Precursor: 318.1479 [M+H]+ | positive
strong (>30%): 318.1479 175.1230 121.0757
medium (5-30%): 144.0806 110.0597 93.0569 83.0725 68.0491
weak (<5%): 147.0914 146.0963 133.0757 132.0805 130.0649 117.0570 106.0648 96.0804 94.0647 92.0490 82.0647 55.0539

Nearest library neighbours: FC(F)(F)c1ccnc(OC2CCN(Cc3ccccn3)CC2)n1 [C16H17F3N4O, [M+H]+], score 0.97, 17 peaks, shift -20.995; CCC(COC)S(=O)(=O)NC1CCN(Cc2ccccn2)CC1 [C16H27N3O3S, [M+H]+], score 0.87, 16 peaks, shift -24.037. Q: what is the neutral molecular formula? C16H20ClN5. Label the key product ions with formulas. 175.1230 C11H15N2+; 121.0757 C7H9N2+; 93.0569 C6H7N+; 83.0725 C5H9N+; 68.0491 C4H6N+. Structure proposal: CN(c1ncc(Cl)cn1)C1CCN(Cc2ccccn2)CC1. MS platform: Orbitrap ID-X. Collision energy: merged NCE 20/30/60.
